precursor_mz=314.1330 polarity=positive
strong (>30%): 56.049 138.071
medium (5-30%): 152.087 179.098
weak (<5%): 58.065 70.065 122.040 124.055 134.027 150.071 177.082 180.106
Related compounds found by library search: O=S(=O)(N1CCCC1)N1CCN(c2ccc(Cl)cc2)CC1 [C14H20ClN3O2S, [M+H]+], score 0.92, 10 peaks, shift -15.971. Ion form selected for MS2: [M+H]+. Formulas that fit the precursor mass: C14H20FN3O2S (-1.0 ppm), C11H18F3N3O4 (+2.5 ppm), C17H19N3OS (+2.7 ppm), C22H16FN (-3.0 ppm), C15H21FNO3P (+4.5 ppm); 16 CHNOPSFCl formulas within 5 ppm. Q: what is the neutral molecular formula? C14H20FN3O2S. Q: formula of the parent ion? C14H21FN3O2S+. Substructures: aniline nitrogen, sulfonamide, benzene ring, piperazine, pyrrolidine, aryl fluoride. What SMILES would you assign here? O=S(=O)(N1CCCC1)N1CCN(c2ccccc2F)CC1. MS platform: Orbitrap ID-X. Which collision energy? NCE 60%.
